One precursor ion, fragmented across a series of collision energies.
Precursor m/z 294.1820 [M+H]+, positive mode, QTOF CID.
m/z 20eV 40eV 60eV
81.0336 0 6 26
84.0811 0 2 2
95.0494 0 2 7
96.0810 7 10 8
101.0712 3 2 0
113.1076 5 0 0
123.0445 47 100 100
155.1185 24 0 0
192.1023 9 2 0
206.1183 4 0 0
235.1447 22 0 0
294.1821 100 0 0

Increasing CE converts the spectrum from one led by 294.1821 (C15H24N3O3+) to one led by 123.0445 (C7H7O2+).
Q: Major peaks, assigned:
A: 235.1447 C13H19N2O2+; 155.1185 C8H15N2O+; 123.0445 C7H7O2+; 81.0336 C5H5O+
Q: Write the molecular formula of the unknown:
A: C15H23N3O3
Q: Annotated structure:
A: CNC(=O)CN1CCC(NC(=O)c2cc(C)oc2C)CC1
